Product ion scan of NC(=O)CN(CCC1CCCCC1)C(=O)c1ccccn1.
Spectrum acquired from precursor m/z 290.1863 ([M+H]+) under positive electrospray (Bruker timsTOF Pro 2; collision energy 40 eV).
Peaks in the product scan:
mz <- c(67.0550, 78.0342, 106.0290, 109.1021, 119.0614, 137.0716, 149.0720, 245.1689)
intensity <- c(5, 100, 67, 16, 13, 13, 55, 3)
annotation <- c("C5H7+", "C5H4N+", "C6H4NO+", "C8H13+", "C7H7N2+", "C7H9N2O+", "C8H9N2O+", "C15H21N2O+")
Collision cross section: 174.0
